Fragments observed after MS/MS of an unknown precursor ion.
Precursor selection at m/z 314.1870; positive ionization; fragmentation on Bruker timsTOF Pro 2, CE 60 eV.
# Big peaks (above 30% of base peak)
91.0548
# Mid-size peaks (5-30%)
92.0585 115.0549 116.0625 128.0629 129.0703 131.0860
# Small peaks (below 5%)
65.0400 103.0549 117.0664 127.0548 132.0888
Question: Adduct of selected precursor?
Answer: [M+H]+
Question: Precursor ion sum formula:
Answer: C18H24N3O2+
Question: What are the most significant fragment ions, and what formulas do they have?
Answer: 131.0860 C10H11+; 129.0703 C10H9+; 116.0625 C9H8+; 115.0549 C9H7+; 91.0548 C7H7+
Question: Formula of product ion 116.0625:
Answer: C9H8+
Question: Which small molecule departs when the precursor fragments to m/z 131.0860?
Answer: C8H13N3O2
Question: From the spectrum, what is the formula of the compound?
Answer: C18H23N3O2
Question: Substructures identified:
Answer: tertiary amine, benzene ring, morpholine
Question: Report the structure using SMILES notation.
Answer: C(C)(=Cc1ccccc1)CN1CCOC(c2nnc(CC)o2)C1
Question: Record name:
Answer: 2-(5-ethyl-1,3,4-oxadiazol-2-yl)-4-(2-methyl-3-phenylprop-2-en-1-yl)morpholine
